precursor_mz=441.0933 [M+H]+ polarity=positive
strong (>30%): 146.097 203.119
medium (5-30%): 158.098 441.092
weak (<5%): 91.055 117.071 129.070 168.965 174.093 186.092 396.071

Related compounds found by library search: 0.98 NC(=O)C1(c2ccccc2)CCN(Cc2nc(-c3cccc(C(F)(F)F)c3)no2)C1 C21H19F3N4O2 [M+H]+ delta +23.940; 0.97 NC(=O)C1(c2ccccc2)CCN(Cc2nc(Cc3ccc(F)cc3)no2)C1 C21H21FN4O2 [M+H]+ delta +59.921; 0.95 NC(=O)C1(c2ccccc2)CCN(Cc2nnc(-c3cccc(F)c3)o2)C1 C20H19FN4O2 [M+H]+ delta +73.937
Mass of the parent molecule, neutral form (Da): 440.0848
Which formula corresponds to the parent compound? C21H21BrN4O2
What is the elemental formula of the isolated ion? C21H22BrN4O2+
Diagnostic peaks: 91.055 = benzyl/tropylium
Structure, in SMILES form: NC(=O)C1(c2ccccc2)CCN(Cc2nc(Cc3cccc(Br)c3)no2)C1
Which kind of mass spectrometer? Bruker timsTOF Pro 2
Energy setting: 20/40/60 eV combined
Collision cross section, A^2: 190.1
